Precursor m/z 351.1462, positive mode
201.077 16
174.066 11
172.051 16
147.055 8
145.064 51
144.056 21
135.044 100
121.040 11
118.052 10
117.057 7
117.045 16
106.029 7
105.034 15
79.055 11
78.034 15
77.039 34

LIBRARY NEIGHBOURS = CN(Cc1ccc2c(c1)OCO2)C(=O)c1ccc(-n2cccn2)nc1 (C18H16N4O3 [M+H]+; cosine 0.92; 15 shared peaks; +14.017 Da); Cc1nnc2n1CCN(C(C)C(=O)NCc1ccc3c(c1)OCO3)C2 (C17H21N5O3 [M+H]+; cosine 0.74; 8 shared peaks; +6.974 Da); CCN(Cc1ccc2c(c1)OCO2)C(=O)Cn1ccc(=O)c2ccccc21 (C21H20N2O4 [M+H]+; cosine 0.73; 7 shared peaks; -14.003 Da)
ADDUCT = [M+H]+
NEUTRAL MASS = 350.1379
FORMULA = C19H18N4O3
FRAGMENTS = 201.077 C10H9N4O+; 172.051 C9H6N3O+; 145.064 C10H9O+; 144.056 C8H6N3+; 135.044 C8H7O2+; 117.045 C7H5N2+; 105.034 C7H5O+; 77.039 C6H5+
DIAGNOSTIC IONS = 135.044 = methylenedioxybenzyl or methoxybenzoyl, 77.039 = phenyl
RDBE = 13
SMILES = CCN(Cc1ccc2c(c1)OCO2)C(=O)c1ccc(-n2cccn2)nc1
INSTRUMENT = Bruker timsTOF Pro 2
COLLISION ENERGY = 60 eV
CCS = 182.2
